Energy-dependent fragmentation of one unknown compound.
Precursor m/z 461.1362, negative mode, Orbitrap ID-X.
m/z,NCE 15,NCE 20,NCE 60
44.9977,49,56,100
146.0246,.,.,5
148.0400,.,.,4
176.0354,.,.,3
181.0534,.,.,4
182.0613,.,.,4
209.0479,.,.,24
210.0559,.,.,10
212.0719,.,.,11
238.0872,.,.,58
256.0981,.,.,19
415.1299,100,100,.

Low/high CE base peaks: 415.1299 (C24H19N2O5-) / 44.9977 (CHO2-).
Adduct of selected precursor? [M+HCOO]-. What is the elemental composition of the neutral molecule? C24H20N2O5. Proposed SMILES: CCN1C(=O)c2ccccc2Oc2ccc(C(=O)NCc3ccc4c(c3)OCO4)cc21. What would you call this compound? N-(1,3-BENZODIOXOL-5-YLMETHYL)-10-ETHYL-11-OXO-10,11-DIHYDRODIBENZO[B,F][1,4]OXAZEPINE-8-CARBOXAMIDE.
